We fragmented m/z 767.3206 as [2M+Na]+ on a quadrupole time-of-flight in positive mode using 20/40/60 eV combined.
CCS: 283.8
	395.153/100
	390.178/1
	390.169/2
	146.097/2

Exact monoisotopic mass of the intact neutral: 372.1649
Composition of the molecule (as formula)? C21H22F2N2O2
Precursor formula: C42H44F4N4NaO4+
Anyone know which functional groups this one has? amide, lactam, benzene ring, piperazine, aryl fluoride
2D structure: Cc1cc(F)ccc1-c1ccc(C(=O)N2CCNC(=O)C2C(C)C)cc1F
